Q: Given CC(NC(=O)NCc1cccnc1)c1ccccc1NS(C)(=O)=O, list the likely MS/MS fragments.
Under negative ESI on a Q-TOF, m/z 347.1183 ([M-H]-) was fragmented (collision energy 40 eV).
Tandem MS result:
strong (>30%): 213.071 [C9H13N2O2S-]
medium (5-30%): 135.092 [C8H11N2-] 76.970 [CHO2S-]
weak (<5%): 78.986 [CH3O2S-] 63.962 [O2S-]
Collision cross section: 178.9
